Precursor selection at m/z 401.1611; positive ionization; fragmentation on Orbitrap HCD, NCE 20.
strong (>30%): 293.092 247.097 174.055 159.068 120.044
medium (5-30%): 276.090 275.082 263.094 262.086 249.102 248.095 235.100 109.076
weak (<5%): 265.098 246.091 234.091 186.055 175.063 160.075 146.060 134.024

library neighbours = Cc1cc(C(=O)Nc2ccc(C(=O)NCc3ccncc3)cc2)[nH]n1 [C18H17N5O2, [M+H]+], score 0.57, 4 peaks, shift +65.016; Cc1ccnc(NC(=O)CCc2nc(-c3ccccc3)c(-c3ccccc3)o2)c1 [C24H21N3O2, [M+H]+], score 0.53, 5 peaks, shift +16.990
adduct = [M+H]+
formula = C23H20N4O3
fragments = 293.092 C17H13N2O3+, 275.082 C17H11N2O2+, 262.086 C17H12NO2+, 249.102 C16H13N2O+, 248.095 C16H12N2O+, 159.068 C10H9NO+, 120.044 C7H6NO+, 109.076 C6H9N2+
rdbe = 16
smiles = Cc1ccnc(NC(c2ccccc2[N+](=O)[O-])c2ccc3ccc(C)nc3c2O)c1
name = BoNT-IN-1
